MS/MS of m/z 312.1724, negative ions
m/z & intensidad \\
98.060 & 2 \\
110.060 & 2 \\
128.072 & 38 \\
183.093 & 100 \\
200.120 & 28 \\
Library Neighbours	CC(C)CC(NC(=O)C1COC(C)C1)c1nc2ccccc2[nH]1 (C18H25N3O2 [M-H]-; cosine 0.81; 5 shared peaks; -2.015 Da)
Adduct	[M-H]-
Formula	C18H23N3O2
Precursor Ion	C18H22N3O2-
Rdbe	9
Groups	amide; benzene ring; imidazole
Name	2-(oxolan-2-yl)-N-[1-(4-phenyl-1H-imidazol-2-yl)propyl]acetamide
Smiles	CCC(NC(=O)CC1CCCO1)c1nc(-c2ccccc2)c[nH]1
Instrument	Bruker timsTOF Pro 2
Collision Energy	40 eV
Ccs	182.2
